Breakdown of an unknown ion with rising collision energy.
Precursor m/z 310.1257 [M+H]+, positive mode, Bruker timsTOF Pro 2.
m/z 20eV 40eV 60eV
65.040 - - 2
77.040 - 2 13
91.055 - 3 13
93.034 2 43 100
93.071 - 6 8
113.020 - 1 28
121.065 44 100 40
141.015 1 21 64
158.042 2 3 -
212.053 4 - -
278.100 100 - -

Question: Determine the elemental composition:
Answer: C16H17F2NO3
Question: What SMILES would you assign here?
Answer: COC(=O)C1C2CCC(C2)C1NC(=O)c1c(F)cccc1F
